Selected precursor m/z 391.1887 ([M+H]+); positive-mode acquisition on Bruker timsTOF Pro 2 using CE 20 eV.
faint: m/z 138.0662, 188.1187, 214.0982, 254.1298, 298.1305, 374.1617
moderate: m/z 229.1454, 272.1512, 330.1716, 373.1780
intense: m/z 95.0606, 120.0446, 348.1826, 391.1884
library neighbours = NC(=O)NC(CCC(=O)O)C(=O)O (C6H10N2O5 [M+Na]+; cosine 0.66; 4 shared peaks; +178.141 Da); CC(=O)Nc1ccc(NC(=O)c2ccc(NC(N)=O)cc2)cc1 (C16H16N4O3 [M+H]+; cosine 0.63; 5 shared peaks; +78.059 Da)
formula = C21H22N6O2
precursor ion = C21H23N6O2+
smiles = Cn1ccnc1CNc1ccc(C(=O)Nc2ccc3c(c2)N(C(N)=O)CC3)cc1
